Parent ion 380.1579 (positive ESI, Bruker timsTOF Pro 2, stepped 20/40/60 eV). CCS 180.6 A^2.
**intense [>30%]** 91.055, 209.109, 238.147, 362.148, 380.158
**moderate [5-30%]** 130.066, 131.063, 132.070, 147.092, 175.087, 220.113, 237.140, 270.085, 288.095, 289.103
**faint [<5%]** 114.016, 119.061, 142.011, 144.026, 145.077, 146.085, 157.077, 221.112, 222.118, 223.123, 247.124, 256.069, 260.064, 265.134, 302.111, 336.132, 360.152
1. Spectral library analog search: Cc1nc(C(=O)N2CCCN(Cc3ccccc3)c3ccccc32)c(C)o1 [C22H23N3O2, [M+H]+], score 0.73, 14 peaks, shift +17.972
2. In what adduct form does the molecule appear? [M+H]+
3. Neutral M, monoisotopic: 379.1496
4. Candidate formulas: C22H19F2N3O (+2.7 ppm), C14H18FN9O3 (-2.7 ppm), C16H21F4N3O3 (-3.4 ppm); 90 CHNOPSFCl formulas within 10 ppm
5. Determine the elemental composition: C22H19F2N3O
6. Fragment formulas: 362.148 C22H18F2N3+; 360.152 C22H19FN3O+; 288.095 C15H12F2N3O+; 270.085 C15H10F2N3+; 265.134 C17H17N2O+; 175.087 C10H11N2O+; 114.016 C5H2F2N+
7. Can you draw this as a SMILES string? n1cc(F)cc(F)c1C(=O)N1CCCN(Cc2ccccc2)c2ccccc21
